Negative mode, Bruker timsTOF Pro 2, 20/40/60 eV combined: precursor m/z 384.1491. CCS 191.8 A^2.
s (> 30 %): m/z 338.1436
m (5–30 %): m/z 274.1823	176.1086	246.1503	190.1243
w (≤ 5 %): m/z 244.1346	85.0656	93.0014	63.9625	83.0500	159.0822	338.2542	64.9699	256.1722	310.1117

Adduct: [M+HCOO]-
Formula: C17H25NO4S
Smiles: CCc1ccc(CCC(=O)NCC2(O)CCS(=O)(=O)CC2)cc1
Name: 3-(4-ethylphenyl)-N-[(4-hydroxy-1,1-dioxo-1lambda6-thian-4-yl)methyl]propanamide
